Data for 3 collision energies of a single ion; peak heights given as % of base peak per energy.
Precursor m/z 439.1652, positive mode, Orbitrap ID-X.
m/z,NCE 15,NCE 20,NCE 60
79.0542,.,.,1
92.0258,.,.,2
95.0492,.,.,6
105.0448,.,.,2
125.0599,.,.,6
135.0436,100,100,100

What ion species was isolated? [M+H]+
Assign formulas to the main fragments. 135.0436 C8H7O2+
Neutral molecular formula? C27H22N2O4
Structure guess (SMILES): COc1ccc(C(=O)NN2C(=O)C3C4c5ccccc5C(C)(c5ccccc54)C3C2=O)cc1
